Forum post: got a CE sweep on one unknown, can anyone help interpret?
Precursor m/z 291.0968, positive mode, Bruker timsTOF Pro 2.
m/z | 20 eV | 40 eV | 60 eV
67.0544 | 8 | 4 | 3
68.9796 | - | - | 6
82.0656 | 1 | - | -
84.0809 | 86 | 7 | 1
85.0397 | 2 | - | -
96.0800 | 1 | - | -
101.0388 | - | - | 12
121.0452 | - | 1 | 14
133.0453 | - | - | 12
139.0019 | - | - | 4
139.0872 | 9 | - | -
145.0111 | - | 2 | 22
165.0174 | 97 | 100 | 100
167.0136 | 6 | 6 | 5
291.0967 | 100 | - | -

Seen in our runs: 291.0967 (C15H16FN2OS+) tops the low-energy scan, 165.0174 (C9H6FS+) tops the high-energy scan.
What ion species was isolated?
[M+H-H2O]+
Product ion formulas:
165.0174 C9H6FS+; 145.0111 C9H5S+; 84.0809 C5H10N+
Which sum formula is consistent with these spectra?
C15H17FN2O2S
Structure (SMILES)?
O=C(NCc1cc2cc(F)ccc2s1)NCC1(CO)CC1
